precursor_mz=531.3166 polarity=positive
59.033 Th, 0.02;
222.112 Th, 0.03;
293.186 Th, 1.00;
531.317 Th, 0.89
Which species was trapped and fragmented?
[M+H]+
Which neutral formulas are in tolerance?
C20H45F2N8O2PS (+0.3 ppm), C26H47ClF4N2S (+1.6 ppm), C21H47FN6O4S2 (+1.7 ppm), C28H42N4O6 (-2.1 ppm), C24H38F4N8O (-2.2 ppm); 87 CHNOPSFCl formulas within 5 ppm
Which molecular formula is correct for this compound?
C28H42N4O6
Major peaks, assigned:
293.186 C16H25N2O3+, 222.112 C12H16NO3+
Predicted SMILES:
O=C(CCc1ccc(O)c(O)c1)NCCCNCCCCNCCCNC(=O)CCc1ccc(O)c(O)c1
Identify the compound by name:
Kukoamine A
Which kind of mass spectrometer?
Orbitrap ID-X
Collision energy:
20% (normalized)
